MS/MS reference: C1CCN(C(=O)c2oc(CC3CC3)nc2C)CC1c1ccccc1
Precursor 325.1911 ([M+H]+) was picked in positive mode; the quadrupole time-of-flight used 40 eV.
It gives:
strong (>30%): 91.055 [C7H7+] 108.082 [C7H10N+] 117.071 [C9H9+] 136.077 [C8H10NO+] 160.113 [C11H14N+] 164.072 [C9H10NO2+] 325.192 [C20H25N2O2+]
medium (5-30%): 84.045 [C4H6NO+] 96.045 [C5H6NO+] 124.040 [C6H6NO2+] 131.086 [C10H11+] 145.102 [C11H13+] 159.105 [C11H13N+] 162.129 [C11H16N+] 172.113 [C12H14N+] 188.108 [C12H14NO+]
CCS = 182.1
